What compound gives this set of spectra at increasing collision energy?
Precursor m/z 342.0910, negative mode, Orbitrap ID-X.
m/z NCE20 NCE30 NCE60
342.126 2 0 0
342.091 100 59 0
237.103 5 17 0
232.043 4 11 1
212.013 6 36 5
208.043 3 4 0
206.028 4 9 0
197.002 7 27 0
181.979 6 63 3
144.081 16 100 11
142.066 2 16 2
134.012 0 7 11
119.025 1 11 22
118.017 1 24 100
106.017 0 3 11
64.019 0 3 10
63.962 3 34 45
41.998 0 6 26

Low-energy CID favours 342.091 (C17H16N3O3S-), whereas high-energy CID favours 118.017 (C6H2N2O-).
Adduct: [M-H]-
Fragments: 212.013 C7H6N3O3S-; 197.002 C7H5N2O3S-; 181.979 C6H2N2O3S-; 144.081 C10H10N-; 119.025 C6H3N2O-; 118.017 C6H2N2O-; 63.962 O2S-
Formula: C17H17N3O3S
Smiles: Cc1ccc2c(c1)CCC2NS(=O)(=O)c1cnc2onc(C)c2c1
